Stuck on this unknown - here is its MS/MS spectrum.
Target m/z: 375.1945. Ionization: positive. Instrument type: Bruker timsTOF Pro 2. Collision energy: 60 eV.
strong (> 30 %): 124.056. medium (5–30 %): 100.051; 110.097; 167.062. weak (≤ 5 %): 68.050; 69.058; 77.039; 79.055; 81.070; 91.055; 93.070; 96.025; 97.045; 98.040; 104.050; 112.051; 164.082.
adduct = [M+H]+
neutral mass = 374.1867
precursor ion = C18H24FN6O2+
fragments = 167.062 C8H8FN2O+, 124.056 C7H7FN+, 110.097 C7H12N+, 100.051 C3H6N3O+, 96.025 C5H3FN+
formula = C18H23FN6O2
rdbe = 10
groups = urea; pyridine; pyrrolidine; aryl fluoride
smiles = Cn1c(C2C(C3CC3)CCN2C(=O)NCCc2ncccc2F)n[nH]c1=O
